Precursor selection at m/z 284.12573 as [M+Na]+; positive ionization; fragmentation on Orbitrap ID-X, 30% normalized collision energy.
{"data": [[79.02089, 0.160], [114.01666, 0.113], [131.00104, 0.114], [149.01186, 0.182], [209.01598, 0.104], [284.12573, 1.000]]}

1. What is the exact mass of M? 261.1365
2. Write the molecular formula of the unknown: C15H19NO3
3. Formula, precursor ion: C15H19NNaO3+
4. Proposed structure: Cc1cc(C)cc(C(=O)N2CCCC(C(=O)O)C2)c1
